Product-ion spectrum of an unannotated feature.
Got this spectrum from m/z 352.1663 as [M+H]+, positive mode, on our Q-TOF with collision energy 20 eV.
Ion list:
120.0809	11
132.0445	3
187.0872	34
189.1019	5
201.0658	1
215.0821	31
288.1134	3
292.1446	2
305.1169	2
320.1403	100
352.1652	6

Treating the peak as [M+H]+ leaves a neutral of 352.1663 - 1.0073 = 351.1590 Da.
Tolerance 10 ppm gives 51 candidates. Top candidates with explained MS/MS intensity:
C13H21N9OS +0.1 ppm, 100%
C20H21N3O3 +2.1 ppm, 99%
C15H22ClN7O +4.5 ppm, 100%
Fragment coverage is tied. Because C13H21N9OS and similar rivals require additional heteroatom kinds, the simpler C20H21N3O3 is chosen (+2.1 ppm; RDBE 12).
Annotated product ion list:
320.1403 C19H18N3O2+, loss of methanol (CH4O)
215.0821 C12H11N2O2+, loss of C8H11NO
189.1019 C11H13N2O+, loss of C9H9NO2
187.0872 C11H11N2O+, loss of C9H11NO2
120.0809 C8H10N+, loss of C12H12N2O3
Fragment-to-structure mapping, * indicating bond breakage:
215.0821 *C(=O)c1cn(C)nc1-c1ccccc1OC
189.1019 *c1cn(C)nc1-c1ccccc1OC
187.0872 *c1cn(C)nc1-c1ccccc1OC
Annotation: COCc1cccc(NC(=O)c2cn(C)nc2-c2ccccc2OC)c1, C20H21N3O3
